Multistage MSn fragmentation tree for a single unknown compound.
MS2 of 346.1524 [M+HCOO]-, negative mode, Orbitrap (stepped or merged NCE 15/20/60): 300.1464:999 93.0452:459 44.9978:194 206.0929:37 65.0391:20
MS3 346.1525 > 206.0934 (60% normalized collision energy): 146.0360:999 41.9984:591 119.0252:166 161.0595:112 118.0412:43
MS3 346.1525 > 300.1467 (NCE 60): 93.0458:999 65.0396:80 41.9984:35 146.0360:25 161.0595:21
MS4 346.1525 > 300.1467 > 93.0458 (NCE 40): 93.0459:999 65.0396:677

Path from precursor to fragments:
C16H20N5O4- -(C6H8N2O2)-> C10H12N3O2-
C16H20N5O4- -(CH2O2)-> C15H18N5O2- -(C10H13N3O2)-> C5H5N2-
formula: C15H19N5O2
smiles: Cc1nnccc1C(=O)NCC1(c2cnn(C)c2)CCCO1
